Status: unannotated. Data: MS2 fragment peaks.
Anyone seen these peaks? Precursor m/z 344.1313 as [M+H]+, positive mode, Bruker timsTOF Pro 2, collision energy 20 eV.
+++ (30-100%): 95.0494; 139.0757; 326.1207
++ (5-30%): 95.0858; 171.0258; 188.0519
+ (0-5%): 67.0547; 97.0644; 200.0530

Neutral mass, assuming [M+H]+: 344.1313 - 1.0073 = 343.1240 Da.
Taking C16H19F2NO5 from the 64 candidates at 10 ppm (+2.6 ppm error, RDBE 7).
Fragments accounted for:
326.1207 C16H18F2NO4+, loss of water (H2O)
188.0519 C8H8F2NO2+, loss of C8H12O3
171.0258 C8H5F2O2+, loss of C8H15NO3
139.0757 C8H11O2+, loss of C8H9F2NO3
95.0494 C6H7O+, loss of C10H13F2NO4
Assigned: 3-[(2,6-difluoro-3-methoxyphenyl)formamido]-2-(oxan-4-yl)propanoic acid / C16H19F2NO5 / COc1ccc(F)c(C(=O)NCC(C(=O)O)C2CCOCC2)c1F
